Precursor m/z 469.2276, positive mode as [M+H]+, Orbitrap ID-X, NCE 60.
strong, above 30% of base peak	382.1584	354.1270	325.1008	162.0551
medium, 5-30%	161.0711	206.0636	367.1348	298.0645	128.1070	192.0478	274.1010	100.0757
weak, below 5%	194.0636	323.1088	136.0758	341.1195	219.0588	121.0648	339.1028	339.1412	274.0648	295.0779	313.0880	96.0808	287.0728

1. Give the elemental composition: C25H32N4O3S
2. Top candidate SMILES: COc1ccc(-n2c(NCCCN3CCOCC3)nc3sc4c(c3c2=O)CCCCC4)cc1
